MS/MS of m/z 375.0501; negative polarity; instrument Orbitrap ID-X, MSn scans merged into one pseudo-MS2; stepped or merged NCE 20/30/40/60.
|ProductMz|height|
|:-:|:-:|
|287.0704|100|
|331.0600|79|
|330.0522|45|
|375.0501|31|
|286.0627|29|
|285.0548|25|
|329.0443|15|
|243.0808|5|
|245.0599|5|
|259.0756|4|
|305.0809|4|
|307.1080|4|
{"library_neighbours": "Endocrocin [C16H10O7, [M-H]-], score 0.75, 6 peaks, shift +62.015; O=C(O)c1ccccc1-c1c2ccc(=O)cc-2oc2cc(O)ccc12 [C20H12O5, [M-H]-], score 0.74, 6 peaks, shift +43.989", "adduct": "[M-H]-", "formula": "C21H12O7", "fragments": "331.0600 C20H11O5-; 330.0522 C20H10O5-; 287.0704 C19H11O3-; 286.0627 C19H10O3-; 285.0548 C19H9O3-", "neutral_losses": "CO2 (carbon dioxide) to 331.0600", "class": "Organoheterocyclic compounds > Benzopyrans > 1-benzopyrans", "smiles": "O=C1OC2(c3ccc(O)cc3Oc3cc(O)ccc32)c2cc(C(=O)O)ccc21", "name": "6-Carboxyfluorescein"}
